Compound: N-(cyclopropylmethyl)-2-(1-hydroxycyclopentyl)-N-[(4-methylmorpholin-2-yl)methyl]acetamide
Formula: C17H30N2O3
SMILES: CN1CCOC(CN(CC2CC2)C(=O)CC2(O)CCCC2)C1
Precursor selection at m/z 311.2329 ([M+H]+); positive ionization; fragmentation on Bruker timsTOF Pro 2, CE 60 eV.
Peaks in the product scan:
strong (>30%): 114.0920 [C6H12NO+] 81.0705 [C6H9+] 79.0550 [C6H7+] 112.0768 [C6H10NO+] 88.0763 [C4H10NO+]
medium (5-30%): 131.1183 [C6H15N2O+] 77.0391 [C6H5+] 72.0815 [C4H10N+] 96.0815 [C6H10N+] 100.0767 [C5H10NO+] 84.0816 [C5H10N+] 102.0921 [C5H12NO+]
